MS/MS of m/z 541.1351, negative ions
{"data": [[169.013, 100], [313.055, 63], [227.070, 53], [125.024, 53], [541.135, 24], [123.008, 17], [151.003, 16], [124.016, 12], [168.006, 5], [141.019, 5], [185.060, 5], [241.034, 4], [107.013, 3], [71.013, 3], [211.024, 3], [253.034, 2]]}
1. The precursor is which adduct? [M-H]-
2. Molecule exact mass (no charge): 542.1424
3. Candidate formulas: C27H26O12 (-0.1 ppm), C22H20F2N10O3S (+2.8 ppm), C16H33F2N4O8PS2 (-4.0 ppm); 331 CHNOPSFCl formulas within 5 ppm
4. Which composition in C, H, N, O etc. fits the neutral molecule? C27H26O12
5. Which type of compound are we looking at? Stilbenes
6. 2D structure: O=C(OCC1OC(Oc2ccc(C=Cc3cc(O)cc(O)c3)cc2)C(O)C(O)C1O)c1cc(O)c(O)c(O)c1
7. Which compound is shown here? Resveratrol 4'-(6-galloylglucoside)
8. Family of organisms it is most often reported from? Polygonaceae
9. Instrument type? Orbitrap ID-X
10. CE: merged NCE 20/45/60
